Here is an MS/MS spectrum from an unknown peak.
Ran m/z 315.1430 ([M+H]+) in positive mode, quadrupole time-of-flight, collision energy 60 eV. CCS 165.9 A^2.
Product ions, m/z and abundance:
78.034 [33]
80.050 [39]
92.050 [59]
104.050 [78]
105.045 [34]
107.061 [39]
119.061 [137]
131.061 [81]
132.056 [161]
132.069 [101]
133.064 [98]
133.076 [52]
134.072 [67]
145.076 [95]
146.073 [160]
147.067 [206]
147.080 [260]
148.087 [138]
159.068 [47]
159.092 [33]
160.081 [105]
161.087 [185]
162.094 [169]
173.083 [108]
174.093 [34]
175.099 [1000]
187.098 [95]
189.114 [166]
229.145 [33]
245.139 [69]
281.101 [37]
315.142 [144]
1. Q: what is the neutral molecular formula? C14H17F3N4O
2. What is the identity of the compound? 1-{1,3-dimethyl-1H-pyrazolo[3,4-b]pyridin-4-yl}-4-(trifluoromethyl)piperidin-4-ol
3. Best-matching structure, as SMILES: Cc1nn(C)c2nccc(N3CCC(O)(C(F)(F)F)CC3)c12
